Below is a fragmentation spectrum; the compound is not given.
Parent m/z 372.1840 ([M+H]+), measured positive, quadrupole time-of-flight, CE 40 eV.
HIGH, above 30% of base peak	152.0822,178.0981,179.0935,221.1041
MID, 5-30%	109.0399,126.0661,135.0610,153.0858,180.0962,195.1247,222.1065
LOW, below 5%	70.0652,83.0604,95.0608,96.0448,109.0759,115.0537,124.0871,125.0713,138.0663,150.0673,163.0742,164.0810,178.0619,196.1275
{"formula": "C19H22FN5O2", "groups": "methoxy; urea; benzene ring; piperazine; pyrimidine; aryl fluoride", "smiles": "COc1ccnc(N2CCN(C(=O)NC3CC3c3ccc(F)cc3)CC2)n1"}
